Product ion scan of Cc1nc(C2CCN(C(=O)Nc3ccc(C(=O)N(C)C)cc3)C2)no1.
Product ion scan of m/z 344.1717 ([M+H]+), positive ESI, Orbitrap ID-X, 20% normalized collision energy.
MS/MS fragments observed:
Mz = [180.0769,198.0874,154.0976,191.0816,344.1717,138.0662,120.0445,151.0503,137.0711];
rel_int = [100,63,12,9,6,4,4,2,2];
assignment = ["C8H10N3O2+","","C7H12N3O+","C10H11N2O2+","C17H22N5O3+","C6H8N3O+","C7H6NO+","C7H7N2O2+","C7H9N2O+"]
